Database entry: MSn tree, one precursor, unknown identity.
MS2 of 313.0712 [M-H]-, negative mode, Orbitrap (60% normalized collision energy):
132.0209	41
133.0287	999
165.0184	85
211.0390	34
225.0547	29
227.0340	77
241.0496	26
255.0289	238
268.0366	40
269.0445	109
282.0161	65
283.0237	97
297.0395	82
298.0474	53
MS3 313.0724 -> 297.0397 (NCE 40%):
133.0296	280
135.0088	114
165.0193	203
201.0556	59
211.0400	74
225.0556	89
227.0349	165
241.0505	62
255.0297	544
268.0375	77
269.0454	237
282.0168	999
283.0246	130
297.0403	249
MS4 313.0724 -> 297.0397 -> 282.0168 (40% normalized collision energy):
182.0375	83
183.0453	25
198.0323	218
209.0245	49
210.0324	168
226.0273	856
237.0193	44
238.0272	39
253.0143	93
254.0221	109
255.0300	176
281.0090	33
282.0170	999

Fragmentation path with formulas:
C17H13O6- -(CH4)-> C16H9O6- -(CH3)-> C15H6O6-
- What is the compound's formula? C17H14O6
- Annotated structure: COc1cc(OC)c2c(=O)cc(-c3ccc(O)c(O)c3)oc2c1
- Known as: 5,7-Dimethoxyluteolin
